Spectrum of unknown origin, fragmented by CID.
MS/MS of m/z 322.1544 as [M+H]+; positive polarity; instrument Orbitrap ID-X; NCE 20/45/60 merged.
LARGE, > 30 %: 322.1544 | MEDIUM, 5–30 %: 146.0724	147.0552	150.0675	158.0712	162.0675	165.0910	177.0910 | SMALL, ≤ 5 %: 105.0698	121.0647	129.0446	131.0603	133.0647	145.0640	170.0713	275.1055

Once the [M+H]+ adduct is accounted for, M = 322.1544 - 1.0073 = 321.1471 Da.
Tolerance 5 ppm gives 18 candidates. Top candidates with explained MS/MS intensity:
C9H17F2N9O2 -0.6 ppm, 68%
C19H19N3O2 -1.9 ppm, 98%
C10H21FN7O2P -2.2 ppm, 68%
C11H21ClFN7O -2.8 ppm, 57%
C12H16FN9O +2.9 ppm, 57%
Best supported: C19H19N3O2, mass error -1.9 ppm, RDBE 12.
So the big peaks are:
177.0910 C11H13O2+, loss of C8H7N3
165.0910 C10H13O2+, loss of C9H7N3
162.0675 C10H10O2+, loss of C9H10N3
158.0712 C9H8N3+, loss of C10H12O2
150.0675 C9H10O2+, loss of C10H10N3
146.0724 C10H10O+, loss of C9H10N3O
121.0647 C8H9O+, loss of C11H11N3O; methoxybenzyl
Candidate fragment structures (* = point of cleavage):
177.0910 *CCc1cc(OC)c(OC)cc1C*
We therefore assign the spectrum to COc1cc2c(cc1OC)CN(c1cnc3ccccc3n1)CC2, a compound of formula C19H19N3O2.
Exact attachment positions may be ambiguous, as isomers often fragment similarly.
